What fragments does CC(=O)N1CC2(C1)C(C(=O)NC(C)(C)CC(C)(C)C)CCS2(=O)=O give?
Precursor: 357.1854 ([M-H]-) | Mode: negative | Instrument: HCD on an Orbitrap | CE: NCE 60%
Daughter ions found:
41.9981 | 13
58.0293 | 40
63.9619 | 100
64.9698 | 26
90.9854 | 9
120.0450 | 12
122.0606 | 9
138.0918 | 4
